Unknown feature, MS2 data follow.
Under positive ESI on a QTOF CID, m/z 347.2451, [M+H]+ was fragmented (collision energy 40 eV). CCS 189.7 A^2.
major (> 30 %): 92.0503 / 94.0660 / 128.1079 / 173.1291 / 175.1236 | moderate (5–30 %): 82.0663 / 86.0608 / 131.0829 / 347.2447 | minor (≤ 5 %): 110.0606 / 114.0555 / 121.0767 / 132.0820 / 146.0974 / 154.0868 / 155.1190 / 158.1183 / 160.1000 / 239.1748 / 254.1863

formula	C19H30N4O2
smiles	CC(C)N1CCOC(C(=O)NC2CCN(Cc3cccnc3)CC2)C1
name	4-(propan-2-yl)-N-{1-[(pyridin-3-yl)methyl]piperidin-4-yl}morpholine-2-carboxamide
